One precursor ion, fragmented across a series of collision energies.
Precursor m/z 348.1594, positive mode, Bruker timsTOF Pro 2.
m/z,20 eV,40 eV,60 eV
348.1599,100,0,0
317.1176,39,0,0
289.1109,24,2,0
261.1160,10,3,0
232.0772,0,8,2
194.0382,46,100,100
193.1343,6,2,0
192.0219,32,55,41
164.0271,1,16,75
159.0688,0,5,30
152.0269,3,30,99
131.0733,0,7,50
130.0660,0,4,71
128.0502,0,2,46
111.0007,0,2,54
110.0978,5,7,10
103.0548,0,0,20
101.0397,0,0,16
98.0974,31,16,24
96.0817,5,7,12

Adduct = [M+H]+
Fragments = 317.1176 C16H18ClN4O+, 111.0007 C6H4Cl+, 110.0978 C7H12N+, 98.0974 C6H12N+, 96.0817 C6H10N+
Formula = C17H22ClN5O
Smiles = CNCC1CCN(C(=O)c2nnn(-c3ccccc3Cl)c2C)CC1
